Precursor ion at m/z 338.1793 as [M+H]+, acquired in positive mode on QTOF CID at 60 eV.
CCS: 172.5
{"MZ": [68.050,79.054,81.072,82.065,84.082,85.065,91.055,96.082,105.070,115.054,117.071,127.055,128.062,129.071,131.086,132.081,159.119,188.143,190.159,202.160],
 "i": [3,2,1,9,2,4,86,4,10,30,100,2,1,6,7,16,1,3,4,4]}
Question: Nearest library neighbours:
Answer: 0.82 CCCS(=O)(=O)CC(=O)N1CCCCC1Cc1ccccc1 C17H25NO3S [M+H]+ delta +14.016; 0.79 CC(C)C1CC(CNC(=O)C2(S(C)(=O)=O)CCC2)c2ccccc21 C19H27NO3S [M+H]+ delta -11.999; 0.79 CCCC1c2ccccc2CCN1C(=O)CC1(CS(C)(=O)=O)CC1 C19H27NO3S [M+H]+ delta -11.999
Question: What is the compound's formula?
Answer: C18H27NO3S
Question: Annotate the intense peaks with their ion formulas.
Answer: 132.081 C9H10N+, 117.071 C9H9+, 115.054 C9H7+, 105.070 C8H9+, 91.055 C7H7+
Question: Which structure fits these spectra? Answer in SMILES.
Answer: O=S(=O)(C1CCOCC1)N1CCC(c2ccccc2)C(CC)C1
